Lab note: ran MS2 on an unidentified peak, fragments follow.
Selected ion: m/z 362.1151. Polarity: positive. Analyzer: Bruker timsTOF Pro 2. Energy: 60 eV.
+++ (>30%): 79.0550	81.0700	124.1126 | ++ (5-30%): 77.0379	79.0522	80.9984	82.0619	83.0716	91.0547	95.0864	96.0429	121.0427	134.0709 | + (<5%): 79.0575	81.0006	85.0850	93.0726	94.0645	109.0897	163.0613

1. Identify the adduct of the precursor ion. [M+Na]+
2. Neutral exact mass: 339.1253
3. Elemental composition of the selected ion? C15H21N3NaO4S+
4. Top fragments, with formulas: 124.1126 C8H14N+, 95.0864 C7H11+, 82.0619 C3H9NNa+, 81.0700 C6H9+, 79.0550 C6H7+
5. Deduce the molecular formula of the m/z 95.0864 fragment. C7H11+
6. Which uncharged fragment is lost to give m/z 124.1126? C7H7N2NaO4S
7. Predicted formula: C15H21N3O4S
8. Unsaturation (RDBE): 7
9. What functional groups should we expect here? tertiary amine, furan
10. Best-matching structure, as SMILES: CN(Cc1nc(-c2ccoc2)no1)C1CCCCC1S(C)(=O)=O
